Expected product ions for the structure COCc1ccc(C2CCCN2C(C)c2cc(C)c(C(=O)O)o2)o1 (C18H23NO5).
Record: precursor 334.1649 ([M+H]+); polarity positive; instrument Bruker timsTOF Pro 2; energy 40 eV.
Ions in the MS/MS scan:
153.0550:999[C8H9O3+] 107.0498:344[C7H7O+] 121.0653:146[C8H9O+] 77.0394:95[C6H5+] 79.0551:79[C6H7+] 109.0654:59[C7H9O+] 125.0605:36[C7H9O2+] 105.0704:35[C8H9+] 81.0708:24[C6H9+] 97.0655:21[C6H9O+] 165.0915:20[C10H13O2+]
Collision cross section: 180.8
